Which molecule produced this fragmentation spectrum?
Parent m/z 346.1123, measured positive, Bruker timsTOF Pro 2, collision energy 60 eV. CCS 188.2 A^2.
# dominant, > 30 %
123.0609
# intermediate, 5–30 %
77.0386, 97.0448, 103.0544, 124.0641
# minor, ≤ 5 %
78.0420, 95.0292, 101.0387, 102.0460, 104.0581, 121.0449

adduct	[M+H]+
formula	C18H17ClFN3O
smiles	Cc1cc(CNC(C)c2noc(-c3ccc(Cl)cc3)n2)ccc1F
